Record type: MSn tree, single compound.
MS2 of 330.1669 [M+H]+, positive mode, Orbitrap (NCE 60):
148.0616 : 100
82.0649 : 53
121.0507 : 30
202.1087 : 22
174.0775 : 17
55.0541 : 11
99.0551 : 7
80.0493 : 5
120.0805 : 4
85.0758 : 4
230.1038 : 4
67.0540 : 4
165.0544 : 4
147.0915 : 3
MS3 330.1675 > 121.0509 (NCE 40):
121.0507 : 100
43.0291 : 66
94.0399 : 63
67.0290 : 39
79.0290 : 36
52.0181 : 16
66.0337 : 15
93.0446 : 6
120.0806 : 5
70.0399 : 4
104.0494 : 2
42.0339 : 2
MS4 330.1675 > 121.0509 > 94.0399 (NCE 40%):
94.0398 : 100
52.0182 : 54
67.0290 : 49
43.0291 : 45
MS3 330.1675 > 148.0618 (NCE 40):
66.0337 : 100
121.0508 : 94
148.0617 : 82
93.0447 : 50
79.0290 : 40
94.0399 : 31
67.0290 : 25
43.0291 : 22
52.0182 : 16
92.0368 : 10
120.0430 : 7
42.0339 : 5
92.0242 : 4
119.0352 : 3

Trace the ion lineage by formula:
C15H20N7O2+ -(C10H15N3O2)-> C5H5N4+ -(CHN)-> C4H4N3+
C15H20N7O2+ -(C9H14N2O2)-> C6H6N5+
FORMULA	C15H19N7O2
SMILES	O=C1CN(C(=O)C2CCN(c3ccc4nncn4n3)CC2)CCN1
